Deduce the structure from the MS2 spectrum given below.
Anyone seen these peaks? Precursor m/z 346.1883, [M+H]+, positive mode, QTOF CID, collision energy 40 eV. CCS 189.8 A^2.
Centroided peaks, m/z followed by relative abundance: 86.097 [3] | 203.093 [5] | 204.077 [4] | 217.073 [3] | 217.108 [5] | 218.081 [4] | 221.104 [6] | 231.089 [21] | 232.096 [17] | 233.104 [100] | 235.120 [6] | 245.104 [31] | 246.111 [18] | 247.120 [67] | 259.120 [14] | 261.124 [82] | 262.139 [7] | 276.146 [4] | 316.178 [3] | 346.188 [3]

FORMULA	C17H23N5O3
SMILES	COc1cc2nc(N3CCN(C(C)C)C(=O)C3)nc(N)c2cc1OC
NAME	4-(4-amino-6,7-dimethoxyquinazolin-2-yl)-1-(propan-2-yl)piperazin-2-one
